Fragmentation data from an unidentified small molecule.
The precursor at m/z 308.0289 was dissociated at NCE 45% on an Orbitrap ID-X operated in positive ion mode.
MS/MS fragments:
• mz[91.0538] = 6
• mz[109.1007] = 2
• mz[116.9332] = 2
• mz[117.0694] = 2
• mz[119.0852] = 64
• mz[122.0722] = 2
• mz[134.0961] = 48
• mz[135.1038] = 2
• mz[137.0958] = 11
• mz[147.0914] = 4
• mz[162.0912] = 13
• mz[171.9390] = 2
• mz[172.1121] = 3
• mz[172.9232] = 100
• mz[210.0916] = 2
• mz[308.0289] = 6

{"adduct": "[M+H]+", "neutral_mass": "307.0208", "precursor_ion": "C14H15BrNO2+", "fragments": "172.9232 C5H2BrO2+; 162.0912 C10H12NO+; 134.0961 C9H12N+; 119.0852 C9H11+", "formula": "C14H14BrNO2", "rdbe": "8", "groups": "amide, benzene ring, furan, aryl bromide", "name": "5-bromo-N-mesityl-2-furamide", "smiles": "Cc1cc(C)c(NC(=O)c2ccc(Br)o2)c(C)c1"}
